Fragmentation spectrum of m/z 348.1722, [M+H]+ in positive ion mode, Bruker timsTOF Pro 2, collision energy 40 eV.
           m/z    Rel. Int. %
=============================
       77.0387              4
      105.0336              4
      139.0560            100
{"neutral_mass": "347.1645", "formula": "C18H22FN3O3", "fragments": "139.0560 C8H8FO+, 105.0336 C7H5O+, 77.0387 C6H5+", "smiles": "COc1ccc(CN2CCN(C(=O)c3c(C)noc3C)CC2)cc1F"}
